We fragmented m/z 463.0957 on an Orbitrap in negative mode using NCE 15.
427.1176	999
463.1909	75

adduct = [M-H]-
formula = C22H18Cl2N8
fragments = 427.1176 C22H16ClN8-
class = Diazines / Pyrimidines and pyrimidine derivatives
smiles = Cc1cnc(-c2cnc(NCCNc3ccc(C#N)cn3)nc2-c2ccc(Cl)cc2Cl)[nH]1
